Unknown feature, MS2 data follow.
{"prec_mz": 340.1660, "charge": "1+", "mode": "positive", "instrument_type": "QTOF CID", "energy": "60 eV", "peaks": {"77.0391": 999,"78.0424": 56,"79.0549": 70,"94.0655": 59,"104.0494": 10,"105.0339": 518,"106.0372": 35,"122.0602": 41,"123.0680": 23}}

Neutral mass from [M+H]+: 340.1660 - 1.0073 = 339.1587 Da.
Against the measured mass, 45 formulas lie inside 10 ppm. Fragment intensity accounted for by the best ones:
C19H21N3O3 +1.3 ppm, 100%
C16H22FN3O4 -2.1 ppm, 100%
C13H22N7O2P +4.3 ppm, 100%
C12H18FN9O2 +5.8 ppm, 100%
C16H25N3O3S -8.7 ppm, 100%
Candidate C19H21N3O3 preferred (+1.3 ppm, RDBE 11); candidates such as C16H22FN3O4 achieve the same coverage only with more heteroatom kinds.
Interpreting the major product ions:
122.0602 C7H8NO+, loss of C12H14N2O2
105.0339 C7H5O+, loss of C12H17N3O2; benzoyl
94.0655 C6H8N+, loss of C13H14N2O3
79.0549 C6H7+, loss of C13H15N3O3
77.0391 C6H5+, loss of C13H17N3O3; phenyl
Annotation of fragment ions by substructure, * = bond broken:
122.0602 *c1cc(CC)[nH]c(=O)c1
105.0339 *C(=O)c1ccccc1
79.0549 *c1ccccc1
77.0391 *c1ccccc1
Our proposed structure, CCc1cc(C(=O)N2CCN(C(=O)c3ccccc3)CC2)cc(=O)[nH]1, matches the formula C19H21N3O3.
